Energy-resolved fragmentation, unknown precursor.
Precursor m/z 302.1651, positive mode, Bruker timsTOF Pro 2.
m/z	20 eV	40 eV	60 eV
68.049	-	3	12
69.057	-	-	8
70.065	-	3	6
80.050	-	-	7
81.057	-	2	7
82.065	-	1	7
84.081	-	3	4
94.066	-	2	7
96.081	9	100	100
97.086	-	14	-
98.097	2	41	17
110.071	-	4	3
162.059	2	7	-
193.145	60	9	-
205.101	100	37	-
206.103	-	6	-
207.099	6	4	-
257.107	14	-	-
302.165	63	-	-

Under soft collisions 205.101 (C8H17N2O2S+) leads; under hard collisions 96.081 (C6H10N+) leads.
{"adduct": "[M+H]+", "fragments": "257.107 C10H17N4O2S+; 205.101 C8H17N2O2S+; 193.145 C10H17N4+; 98.097 C6H12N+; 96.081 C6H10N+; 68.049 C4H6N+", "formula": "C12H23N5O2S", "smiles": "CCn1ncnc1CN1CCCC(S(=O)(=O)N(C)C)C1"}
